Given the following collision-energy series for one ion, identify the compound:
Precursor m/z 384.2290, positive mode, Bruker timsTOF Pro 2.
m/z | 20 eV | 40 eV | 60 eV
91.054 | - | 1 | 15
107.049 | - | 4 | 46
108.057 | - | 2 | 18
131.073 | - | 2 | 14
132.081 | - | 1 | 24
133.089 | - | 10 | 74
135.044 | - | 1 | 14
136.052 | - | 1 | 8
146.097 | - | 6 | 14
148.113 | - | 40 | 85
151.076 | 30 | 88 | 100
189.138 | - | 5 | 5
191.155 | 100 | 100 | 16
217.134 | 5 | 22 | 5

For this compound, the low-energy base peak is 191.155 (C12H19N2+) and the high-energy base peak is 151.076 (C9H11O2+).
State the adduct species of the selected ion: [M+H]+
Main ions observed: 217.134 C13H17N2O+; 191.155 C12H19N2+; 151.076 C9H11O2+; 148.113 C10H14N+; 146.097 C10H12N+; 135.044 C8H7O2+; 133.089 C9H11N+; 132.081 C9H10N+
Which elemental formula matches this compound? C22H29N3O3
Translate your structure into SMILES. COc1ccc(CNC(=O)N2CCN(c3cccc(C)c3C)CC2)cc1OC
Proposed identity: N-[(3,4-dimethoxyphenyl)methyl]-4-(2,3-dimethylphenyl)piperazine-1-carboxamide
